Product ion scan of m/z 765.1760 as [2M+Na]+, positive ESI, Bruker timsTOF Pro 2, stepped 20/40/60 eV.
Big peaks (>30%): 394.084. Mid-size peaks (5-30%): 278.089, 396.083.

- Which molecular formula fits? C18H17N3O4S
